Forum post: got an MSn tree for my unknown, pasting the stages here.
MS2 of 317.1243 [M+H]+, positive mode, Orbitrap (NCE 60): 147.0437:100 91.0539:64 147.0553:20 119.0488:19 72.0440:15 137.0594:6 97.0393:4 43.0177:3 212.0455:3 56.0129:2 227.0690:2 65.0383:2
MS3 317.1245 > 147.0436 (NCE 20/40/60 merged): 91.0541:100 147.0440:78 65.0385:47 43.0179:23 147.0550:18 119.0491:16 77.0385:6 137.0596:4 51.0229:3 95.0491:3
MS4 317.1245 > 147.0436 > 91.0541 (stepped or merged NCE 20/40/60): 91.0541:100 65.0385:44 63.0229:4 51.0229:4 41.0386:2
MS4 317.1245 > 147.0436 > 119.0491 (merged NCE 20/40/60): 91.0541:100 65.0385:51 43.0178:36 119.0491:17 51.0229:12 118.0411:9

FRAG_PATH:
C15H17N4O4+ -(C6H10N4O2)-> C9H7O2+ -(C2O2)-> C7H7+
C15H17N4O4+ -(C6H10N4O2)-> C9H7O2+ -(CO)-> C8H7O+
FORMULA: C15H16N4O4
NAME: 4-acetyl-N-[(4,6-dimethoxy-1,3,5-triazin-2-yl)methyl]benzamide
SMILES: COc1nc(CNC(=O)c2ccc(C(C)=O)cc2)nc(OC)n1
